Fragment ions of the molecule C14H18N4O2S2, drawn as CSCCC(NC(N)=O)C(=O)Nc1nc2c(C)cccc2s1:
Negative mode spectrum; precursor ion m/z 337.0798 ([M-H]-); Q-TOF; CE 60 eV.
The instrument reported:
Strong [>30%]: m/z 138.038, 148.023, 162.026, 163.034
Medium [5-30%]: m/z 137.031, 148.028
Weak [<5%]: m/z 95.027, 99.021, 137.028, 161.022
